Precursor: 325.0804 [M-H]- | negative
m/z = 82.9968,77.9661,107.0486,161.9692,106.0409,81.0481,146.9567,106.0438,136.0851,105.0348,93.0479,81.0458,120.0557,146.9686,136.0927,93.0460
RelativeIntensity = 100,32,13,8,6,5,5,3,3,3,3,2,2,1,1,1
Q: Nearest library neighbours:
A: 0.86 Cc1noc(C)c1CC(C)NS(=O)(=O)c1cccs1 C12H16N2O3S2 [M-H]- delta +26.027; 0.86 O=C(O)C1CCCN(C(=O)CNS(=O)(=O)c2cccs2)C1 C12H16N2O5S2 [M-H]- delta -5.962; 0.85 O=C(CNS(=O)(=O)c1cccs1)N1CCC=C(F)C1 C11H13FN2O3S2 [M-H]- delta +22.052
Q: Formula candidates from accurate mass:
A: C14H24Cl2O2S (+0.8 ppm), C13H18N4O2S2 (+1.7 ppm), C12H20ClFN2O3S (+2.9 ppm), C13H15FN4O3S (+8.5 ppm); 80 CHNOPSFCl formulas within 10 ppm
Q: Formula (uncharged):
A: C13H18N4O2S2
Q: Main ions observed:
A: 161.9692 C4H4NO2S2-; 146.9567 C4H3O2S2-; 106.0409 C5H4N3-; 82.9968 C4H3S-; 77.9661 NO2S-
Q: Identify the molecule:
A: 1-ethyl-2-(1H-imidazol-2-yl)-4-(thiophene-2-sulfonyl)piperazine
Q: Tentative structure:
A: CCN1CCN(S(=O)(=O)c2cccs2)CC1c1ncc[nH]1
Q: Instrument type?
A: Bruker timsTOF Pro 2
Q: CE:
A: 60 eV
Q: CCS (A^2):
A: 169.4
